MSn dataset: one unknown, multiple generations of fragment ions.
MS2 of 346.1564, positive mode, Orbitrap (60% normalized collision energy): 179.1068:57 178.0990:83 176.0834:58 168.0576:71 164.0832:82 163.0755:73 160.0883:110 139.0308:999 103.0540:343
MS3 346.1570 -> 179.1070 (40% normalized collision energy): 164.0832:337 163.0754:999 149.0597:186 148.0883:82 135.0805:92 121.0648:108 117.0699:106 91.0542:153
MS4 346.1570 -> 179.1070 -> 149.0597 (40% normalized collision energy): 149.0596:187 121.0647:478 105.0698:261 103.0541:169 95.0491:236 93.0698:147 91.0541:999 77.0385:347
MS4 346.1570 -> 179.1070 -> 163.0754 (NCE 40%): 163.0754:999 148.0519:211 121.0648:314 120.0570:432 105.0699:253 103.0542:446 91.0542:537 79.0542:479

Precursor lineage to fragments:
C20H25ClNO2+ -(C9H10ClN)-> C11H15O2+ -(C2H6)-> C9H9O2+
C20H25ClNO2+ -(C9H10ClN)-> C11H15O2+ -(CH4)-> C10H11O2+
- What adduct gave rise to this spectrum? [M+H]+
- Write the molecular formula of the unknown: C20H24ClNO2
- Candidate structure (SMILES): COc1cc2c(cc1OC)C(C)N(CCc1ccc(Cl)cc1)CC2
